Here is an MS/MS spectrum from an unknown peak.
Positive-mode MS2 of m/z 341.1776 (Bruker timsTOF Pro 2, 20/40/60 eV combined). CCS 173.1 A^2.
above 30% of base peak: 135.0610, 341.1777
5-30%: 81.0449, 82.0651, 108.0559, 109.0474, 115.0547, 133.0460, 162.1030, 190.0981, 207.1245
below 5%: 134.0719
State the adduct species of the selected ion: [M+H]+. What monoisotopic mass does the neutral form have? 340.1699. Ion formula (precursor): C19H22FN4O+. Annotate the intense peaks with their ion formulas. 162.1030 C9H12N3+; 135.0610 C9H8F+; 115.0547 C9H7+. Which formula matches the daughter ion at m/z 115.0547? C9H7+. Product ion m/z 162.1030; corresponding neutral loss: C10H10FNO. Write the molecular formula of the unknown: C19H21FN4O. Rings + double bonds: 11. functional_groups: amide, benzene ring, piperidine, aryl fluoride. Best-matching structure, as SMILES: O=C(NC1CCc2ccc(F)cc21)C1CCN(c2cnccn2)CC1.
